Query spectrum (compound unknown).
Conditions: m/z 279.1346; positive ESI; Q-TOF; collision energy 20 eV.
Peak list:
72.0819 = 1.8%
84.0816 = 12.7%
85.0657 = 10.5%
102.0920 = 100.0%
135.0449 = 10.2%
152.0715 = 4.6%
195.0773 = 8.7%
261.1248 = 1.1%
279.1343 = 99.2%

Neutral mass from [M+H]+: 279.1346 - 1.0073 = 278.1273 Da.
Within 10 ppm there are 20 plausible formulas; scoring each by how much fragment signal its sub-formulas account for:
C14H18N2O4 +2.4 ppm, 99%
C12H20F2N2OS +3.2 ppm, 89%
C9H19ClN6O2 +5.5 ppm, 89%
C8H19N6O3P +6.1 ppm, 85%
C14H18N2O4 accounts for the largest share of fragment intensity and is selected (+2.4 ppm, RDBE 7).
Breaking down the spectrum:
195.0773 C9H11N2O3+, loss of C5H8O
152.0715 C8H10NO2+, loss of C6H9NO2
135.0449 C8H7O2+, loss of C6H12N2O2
102.0920 C5H12NO+, loss of C9H7NO3
85.0657 C5H9O+, loss of C9H10N2O3
84.0816 C5H10N+, loss of C9H9NO4
Hit: rac-4-[({[(2R,3R)-2-methyloxolan-3-yl]carbamoyl}amino)methyl]benzoic acid, C14H18N2O4, CC1OCCC1NC(=O)NCc1ccc(C(=O)O)cc1
